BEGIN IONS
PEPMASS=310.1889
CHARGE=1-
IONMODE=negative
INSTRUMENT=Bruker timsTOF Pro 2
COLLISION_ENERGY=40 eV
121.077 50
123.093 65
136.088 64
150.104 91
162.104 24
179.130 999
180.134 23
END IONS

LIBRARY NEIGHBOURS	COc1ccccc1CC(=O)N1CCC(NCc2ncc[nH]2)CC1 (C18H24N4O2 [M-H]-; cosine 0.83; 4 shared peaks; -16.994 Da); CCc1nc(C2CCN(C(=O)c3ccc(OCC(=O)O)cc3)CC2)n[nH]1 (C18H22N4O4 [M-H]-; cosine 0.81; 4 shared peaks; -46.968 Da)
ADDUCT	[M+HCOO]-
FORMULA	C13H23N5O
FRAGMENTS	179.130 C9H15N4-, 150.104 C8H12N3-, 123.093 C7H11N2-
RDBE	5
GROUPS	urea, pyrimidine
SMILES	CC(C)NC(=O)NCCNc1ccnc(C(C)C)n1
